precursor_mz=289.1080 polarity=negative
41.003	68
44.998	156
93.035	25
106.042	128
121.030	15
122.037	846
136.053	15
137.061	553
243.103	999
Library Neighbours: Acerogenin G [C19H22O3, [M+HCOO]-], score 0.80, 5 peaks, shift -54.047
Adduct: [M+HCOO]-
Candidate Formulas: C13H18F2S (+0.3 ppm), C15H16O3 (-0.6 ppm), C10H17ClN4O (+2.9 ppm), C8H16N6OS (-3.4 ppm), C10H16F4O2 (+4.7 ppm); 9 CHNOPSFCl formulas within 5 ppm
Formula: C15H16O3
Neutral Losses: CH2O2 (formic acid from the adduct) to 243.103
Class: Phenylpropanoids and polyketides / Stilbenes
Np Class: Shikimates and Phenylpropanoids; Stilbenoids; Monomeric stilbenes
Name: Batatasin IV
Smiles: COc1cc(O)cc(CCc2ccccc2O)c1
Main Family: Dioscoreaceae
Instrument: Orbitrap ID-X, MSn scans merged into one pseudo-MS2
Collision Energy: stepped or merged NCE 15/20/40/60
